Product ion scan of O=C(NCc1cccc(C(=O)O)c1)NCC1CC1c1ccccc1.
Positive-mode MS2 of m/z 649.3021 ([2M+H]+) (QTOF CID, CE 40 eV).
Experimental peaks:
(148.1128,100.0%) C10H14N+
(131.0863,61.2%) C10H11+
(325.1556,22.2%) C19H21N2O3+
(307.1455,9.3%) C19H19N2O2+
(135.0445,2.0%) C8H7O2+
